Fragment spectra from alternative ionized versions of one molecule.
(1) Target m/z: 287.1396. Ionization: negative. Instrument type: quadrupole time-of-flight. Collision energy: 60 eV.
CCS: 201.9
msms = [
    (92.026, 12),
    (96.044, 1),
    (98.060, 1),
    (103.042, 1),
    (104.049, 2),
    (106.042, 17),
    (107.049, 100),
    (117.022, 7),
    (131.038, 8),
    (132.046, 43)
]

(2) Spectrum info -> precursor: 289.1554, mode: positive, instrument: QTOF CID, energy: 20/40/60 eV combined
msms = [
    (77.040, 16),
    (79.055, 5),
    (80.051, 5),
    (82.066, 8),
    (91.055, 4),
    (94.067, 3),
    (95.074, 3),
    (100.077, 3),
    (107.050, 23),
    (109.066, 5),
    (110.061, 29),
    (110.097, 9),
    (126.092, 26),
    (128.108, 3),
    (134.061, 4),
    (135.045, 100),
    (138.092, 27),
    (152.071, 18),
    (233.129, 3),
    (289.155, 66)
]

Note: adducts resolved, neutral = 288.1469 from 287.1396 as [M-H]-, 288.1481 from 289.1554 as [M+H]+.
Q: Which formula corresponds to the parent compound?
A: C16H20N2O3
Q: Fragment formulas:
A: from the [M+H]+ precursor, 138.092 C8H12NO+, 135.045 C8H7O2+, 126.092 C7H12NO+, 110.061 C6H8NO+, 107.050 C7H7O+
Q: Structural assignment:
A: CCc1noc(CC)c1CNC(=O)c1ccc(O)cc1C
